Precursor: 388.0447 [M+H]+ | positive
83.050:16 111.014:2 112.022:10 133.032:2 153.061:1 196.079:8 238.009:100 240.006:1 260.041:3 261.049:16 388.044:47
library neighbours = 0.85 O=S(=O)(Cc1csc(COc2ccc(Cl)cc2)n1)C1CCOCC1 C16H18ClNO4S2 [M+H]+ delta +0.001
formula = C16H18ClNO4S2
fragments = 260.041 C10H14NO3S2+, 238.009 C11H9ClNOS+, 112.022 C5H6NS+, 83.050 C5H7O+
smiles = O=S(=O)(Cc1csc(COc2ccc(Cl)cc2)n1)CC1CCOC1
instrument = Bruker timsTOF Pro 2
collision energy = 20 eV
ccs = 187.2
